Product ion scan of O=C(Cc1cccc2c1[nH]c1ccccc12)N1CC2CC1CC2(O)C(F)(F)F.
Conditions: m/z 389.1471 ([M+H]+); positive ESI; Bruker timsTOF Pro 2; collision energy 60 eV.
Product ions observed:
127.036(5) 147.042(3) 152.062(3) 179.073(3) 180.081(100) 182.079(8)
Collision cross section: 187.5
